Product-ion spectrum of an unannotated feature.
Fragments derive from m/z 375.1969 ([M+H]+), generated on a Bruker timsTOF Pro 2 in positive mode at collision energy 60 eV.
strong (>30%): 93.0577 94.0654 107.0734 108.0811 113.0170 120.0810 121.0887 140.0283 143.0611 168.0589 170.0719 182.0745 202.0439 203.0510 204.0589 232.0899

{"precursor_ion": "C18H27N6OS+", "fragments": "182.0745 C8H12N3S+; 168.0589 C7H10N3S+; 140.0283 C5H6N3S+; 108.0811 C7H10N+; 94.0654 C6H8N+", "formula": "C18H26N6OS", "smiles": "CCSc1cncc(N2CC3CN(C)CCC3(c3nc(CC)no3)C2)n1"}
